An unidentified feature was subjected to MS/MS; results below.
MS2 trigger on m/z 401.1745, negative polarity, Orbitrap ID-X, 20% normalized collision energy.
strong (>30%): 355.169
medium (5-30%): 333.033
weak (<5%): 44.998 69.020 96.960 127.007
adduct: [M+HCOO]-
neutral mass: 356.1761
precursor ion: C19H22FN6O3-
fragments: 355.169 C18H20FN6O-
neutral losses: CH2O2 (formic acid from the adduct) to 355.169
formula: C18H21FN6O
rdbe: 11
groups: alcohol, benzene ring, pyrazole, pyrimidine, aryl fluoride
smiles: OCCNc1nc(NC2CCCC2)nc2c1cnn2-c1ccc(F)cc1
